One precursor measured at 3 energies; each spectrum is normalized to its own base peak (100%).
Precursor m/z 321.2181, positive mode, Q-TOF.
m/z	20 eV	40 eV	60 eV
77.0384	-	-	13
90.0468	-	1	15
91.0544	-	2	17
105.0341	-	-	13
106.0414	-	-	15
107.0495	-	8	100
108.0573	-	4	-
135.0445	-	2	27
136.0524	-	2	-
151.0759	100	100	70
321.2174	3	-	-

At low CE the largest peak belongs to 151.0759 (C9H11O2+); by high CE, 107.0495 (C7H7O+) is largest.
Precursor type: [M+H]+. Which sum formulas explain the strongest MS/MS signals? 151.0759 C9H11O2+; 135.0445 C8H7O2+; 107.0495 C7H7O+; 106.0414 C7H6O+; 105.0341 C7H5O+; 91.0544 C7H7+; 90.0468 C7H6+; 77.0384 C6H5+. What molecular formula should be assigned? C18H28N2O3. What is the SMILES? COc1ccc(CNCCC(=O)NC2CCCCC2)cc1OC.
